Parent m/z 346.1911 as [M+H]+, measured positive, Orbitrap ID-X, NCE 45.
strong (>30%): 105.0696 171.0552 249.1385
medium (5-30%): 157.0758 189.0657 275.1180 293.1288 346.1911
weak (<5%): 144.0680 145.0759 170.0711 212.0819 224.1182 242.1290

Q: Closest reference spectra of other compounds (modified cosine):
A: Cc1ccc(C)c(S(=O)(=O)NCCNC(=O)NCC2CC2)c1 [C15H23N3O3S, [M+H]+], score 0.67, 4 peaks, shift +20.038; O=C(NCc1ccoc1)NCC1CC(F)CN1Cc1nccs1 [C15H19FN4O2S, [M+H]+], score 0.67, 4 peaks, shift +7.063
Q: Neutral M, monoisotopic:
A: 345.1841
Q: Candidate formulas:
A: C14H24F5N3O (-0.4 ppm), C22H23N3O (-0.8 ppm), C16H28ClF4N (-2.4 ppm), C15H20FN9 (+3.6 ppm); 18 CHNOPSFCl formulas within 5 ppm
Q: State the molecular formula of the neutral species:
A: C22H23N3O
Q: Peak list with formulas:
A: 275.1180 C18H15N2O+, 249.1385 C17H17N2+, 171.0552 C10H7N2O+, 157.0758 C10H9N2+, 144.0680 C9H8N2+, 105.0696 C8H9+
Q: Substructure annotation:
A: amide, benzene ring, pyridine
Q: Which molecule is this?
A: N-(CYCLOPROPYLMETHYL)-1-[(2-METHYLPHENYL)METHYL]-4-(PYRIDIN-4-YL)-1H-PYRROLE-2-CARBOXAMIDE
Q: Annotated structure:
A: Cc1ccccc1Cn1cc(-c2ccncc2)cc1C(=O)NCC1CC1
